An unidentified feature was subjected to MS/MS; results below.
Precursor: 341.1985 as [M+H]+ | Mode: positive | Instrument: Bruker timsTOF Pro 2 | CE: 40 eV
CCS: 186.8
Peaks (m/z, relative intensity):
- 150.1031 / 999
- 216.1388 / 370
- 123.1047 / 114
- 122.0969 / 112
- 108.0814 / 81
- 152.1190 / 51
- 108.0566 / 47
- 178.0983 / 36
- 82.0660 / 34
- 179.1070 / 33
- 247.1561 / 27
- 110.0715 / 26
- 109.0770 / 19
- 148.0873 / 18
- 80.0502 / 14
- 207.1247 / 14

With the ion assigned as [M+H]+, the free molecule has mass 341.1985 - 1.0073 = 340.1912.
formula_candidates=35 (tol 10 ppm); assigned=C19H24N4O2; error=+3.8 ppm; rdbe=10
Explained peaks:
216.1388 C14H18NO+, loss of C5H7N3O
178.0983 C9H12N3O+, loss of C10H13NO
152.1190 C8H14N3+, loss of C11H11NO2
150.1031 C8H12N3+, loss of C11H13NO2
123.1047 C8H13N+, loss of C11H12N3O2
122.0969 C8H12N+, loss of C11H13N3O2
108.0814 C7H10N+, loss of C12H15N3O2
108.0566 C5H6N3+, loss of C14H19NO2
82.0660 C5H8N+, loss of C14H17N3O2
Top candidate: 1-(1-methyl-1H-pyrazol-4-yl)-3-(3-phenoxypyrrolidin-1-yl)piperidin-2-one, C19H24N4O2, SMILES Cn1cc(N2CCCC(N3CCC(Oc4ccccc4)C3)C2=O)cn1
